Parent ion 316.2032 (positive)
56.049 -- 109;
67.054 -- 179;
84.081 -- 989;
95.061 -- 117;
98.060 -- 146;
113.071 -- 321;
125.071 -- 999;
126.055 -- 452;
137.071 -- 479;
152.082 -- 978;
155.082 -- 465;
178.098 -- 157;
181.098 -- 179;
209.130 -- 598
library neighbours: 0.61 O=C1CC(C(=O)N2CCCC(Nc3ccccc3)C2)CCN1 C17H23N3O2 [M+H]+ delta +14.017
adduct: [M+H]+
candidate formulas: C11H25N9S (+1.8 ppm), C8H26FN9OS (-1.8 ppm), C17H30ClNO2 (-1.9 ppm), C9H27FN7O2P (+3.6 ppm), C18H25N3O2 (+4.0 ppm); 10 CHNOPSFCl formulas within 5 ppm
formula: C18H25N3O2
fragments: 209.130 C11H17N2O2+, 125.071 C6H9N2O+, 84.081 C5H10N+
instrument: Orbitrap ID-X
collision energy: 45% (normalized)
